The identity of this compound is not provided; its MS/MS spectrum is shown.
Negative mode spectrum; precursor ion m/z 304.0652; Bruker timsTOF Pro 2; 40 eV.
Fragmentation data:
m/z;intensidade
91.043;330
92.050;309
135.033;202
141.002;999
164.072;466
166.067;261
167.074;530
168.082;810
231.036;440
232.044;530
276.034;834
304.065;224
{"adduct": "[M-H]-", "neutral_mass": "305.0722", "precursor_ion": "C15H14NO4S-", "fragments": "276.034 C13H10NO4S-; 232.044 C12H10NO2S-; 231.036 C12H9NO2S-; 164.072 C9H10NO2-; 141.002 C6H5O2S-; 135.033 C7H5NO2-; 92.050 C6H6N-; 91.043 C6H5N-", "neutral_losses": "C2H4 (ethylene) to 276.034", "formula": "C15H15NO4S", "rdbe": "9", "groups": "ester, aniline nitrogen, sulfonamide, benzene ring", "smiles": "CCOC(=O)c1cccc(NS(=O)(=O)c2ccccc2)c1"}
